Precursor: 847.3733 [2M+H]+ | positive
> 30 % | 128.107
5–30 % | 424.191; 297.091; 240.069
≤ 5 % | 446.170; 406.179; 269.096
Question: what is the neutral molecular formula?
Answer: C20H29N3O5S
Question: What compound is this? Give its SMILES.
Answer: CCN(CC)S(=O)(=O)c1cccc(C(=O)NCC(=O)N2C3CCC2CC(O)C3)c1
Question: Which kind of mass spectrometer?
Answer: Bruker timsTOF Pro 2
Question: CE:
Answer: 60 eV
Question: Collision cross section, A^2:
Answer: 281.9
